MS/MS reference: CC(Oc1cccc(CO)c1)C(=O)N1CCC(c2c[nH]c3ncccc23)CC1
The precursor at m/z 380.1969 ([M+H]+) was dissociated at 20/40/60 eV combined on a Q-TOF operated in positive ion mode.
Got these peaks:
133.0648:17 145.0766:61 157.0766:54 158.0841:15 200.1191:17 251.1184:92 362.1875:78 380.1979:100
